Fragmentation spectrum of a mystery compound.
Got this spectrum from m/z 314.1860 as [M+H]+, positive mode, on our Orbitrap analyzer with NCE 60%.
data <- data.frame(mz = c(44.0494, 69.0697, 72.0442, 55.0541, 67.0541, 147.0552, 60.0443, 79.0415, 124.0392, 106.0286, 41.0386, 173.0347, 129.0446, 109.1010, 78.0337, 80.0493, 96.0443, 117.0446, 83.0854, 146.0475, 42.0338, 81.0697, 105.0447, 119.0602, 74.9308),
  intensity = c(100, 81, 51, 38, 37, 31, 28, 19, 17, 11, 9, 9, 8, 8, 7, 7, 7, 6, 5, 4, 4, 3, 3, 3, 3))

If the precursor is [M+H]+, then M = 314.1860 - 1.0073 = 313.1787 Da.
For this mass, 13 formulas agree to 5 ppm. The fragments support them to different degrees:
C18H23N3O2 -1.0 ppm, 99%
C9H25FN7O2P -1.3 ppm, 79%
C11H20FN9O +4.0 ppm, 92%
C15H24FN3O3 -4.6 ppm, 88%
Alternative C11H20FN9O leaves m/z 124.0392 unexplained; C18H23N3O2 annotates it as C6H6NO2+.
Highest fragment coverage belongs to C18H23N3O2, which deviates by -1.0 ppm and has RDBE 9.
Main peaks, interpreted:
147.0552 C8H7N2O+, loss of C10H17NO
124.0392 C6H6NO2+, loss of C12H18N2
79.0415 C5H5N+, loss of C13H19N2O2
72.0442 C3H6NO+, loss of C15H18N2O
69.0697 C5H9+, loss of C13H15N3O2
67.0541 C5H7+, loss of C13H17N3O2
60.0443 C2H6NO+, loss of C16H18N2O
55.0541 C4H7+, loss of C14H17N3O2
44.0494 C2H6N+, loss of C16H18N2O2
This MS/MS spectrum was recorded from CN(CCC1CCCCC1)C(=O)c1cc(-c2cccnc2)on1, which has the formula C18H23N3O2.
